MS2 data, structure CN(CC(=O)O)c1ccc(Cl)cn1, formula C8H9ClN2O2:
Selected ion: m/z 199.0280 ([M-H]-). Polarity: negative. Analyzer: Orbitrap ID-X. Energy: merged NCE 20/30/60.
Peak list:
Dominant [>30%]: 111.9954 [C5H3ClN-], 199.0271 [C8H8ClN2O2-]. Intermediate [5-30%]: 153.0217 [C7H6ClN2-], 155.0374 [C7H8ClN2-].
